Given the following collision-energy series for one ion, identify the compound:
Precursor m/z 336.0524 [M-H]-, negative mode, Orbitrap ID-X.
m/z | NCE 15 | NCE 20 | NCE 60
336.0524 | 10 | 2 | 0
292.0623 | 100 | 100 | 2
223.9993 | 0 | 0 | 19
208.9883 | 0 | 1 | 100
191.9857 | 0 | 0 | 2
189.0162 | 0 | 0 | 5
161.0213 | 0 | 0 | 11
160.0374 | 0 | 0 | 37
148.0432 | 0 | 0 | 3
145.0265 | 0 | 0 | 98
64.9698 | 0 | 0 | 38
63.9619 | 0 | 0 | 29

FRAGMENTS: 292.0623 C12H13F3NO2S-; 145.0265 C7H4F3-; 64.9698 HO2S-; 63.9619 O2S-
FORMULA: C13H14F3NO4S
SMILES: O=C(O)CC1CCCN1S(=O)(=O)c1cccc(C(F)(F)F)c1
